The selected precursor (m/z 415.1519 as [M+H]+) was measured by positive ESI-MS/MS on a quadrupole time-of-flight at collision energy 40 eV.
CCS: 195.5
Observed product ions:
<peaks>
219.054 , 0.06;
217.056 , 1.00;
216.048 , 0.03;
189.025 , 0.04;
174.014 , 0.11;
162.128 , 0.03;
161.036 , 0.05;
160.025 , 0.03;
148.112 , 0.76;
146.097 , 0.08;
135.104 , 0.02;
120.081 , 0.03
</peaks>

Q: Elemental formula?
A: C22H26N2O2S2
Q: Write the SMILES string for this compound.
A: CCN(CCNC(=O)c1sc2ccccc2c1CS(C)=O)c1ccccc1C
